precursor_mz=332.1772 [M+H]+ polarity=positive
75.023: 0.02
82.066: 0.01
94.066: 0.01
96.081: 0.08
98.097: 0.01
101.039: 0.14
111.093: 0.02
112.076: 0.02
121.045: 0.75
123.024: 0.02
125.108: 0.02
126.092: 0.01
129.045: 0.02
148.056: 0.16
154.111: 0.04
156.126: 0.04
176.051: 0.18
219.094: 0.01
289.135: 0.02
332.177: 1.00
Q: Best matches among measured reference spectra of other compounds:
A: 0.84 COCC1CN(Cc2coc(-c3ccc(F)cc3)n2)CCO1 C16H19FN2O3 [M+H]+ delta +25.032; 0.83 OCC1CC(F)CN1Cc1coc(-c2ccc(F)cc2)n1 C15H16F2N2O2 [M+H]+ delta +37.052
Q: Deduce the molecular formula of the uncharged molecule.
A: C18H22FN3O2
Q: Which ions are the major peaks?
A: 176.051 C10H7FNO+; 156.126 C8H16N2O+; 154.111 C8H14N2O+; 148.056 C9H7FN+; 96.081 C6H10N+
Q: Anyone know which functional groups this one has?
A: tertiary amine; benzene ring; piperidine; morpholine; aryl fluoride
Q: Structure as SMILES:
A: CN1CCC2OCCN(Cc3coc(-c4ccc(F)cc4)n3)C2C1
Q: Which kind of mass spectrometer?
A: Bruker timsTOF Pro 2
Q: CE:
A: 20/40/60 eV combined
Q: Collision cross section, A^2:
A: 175.3
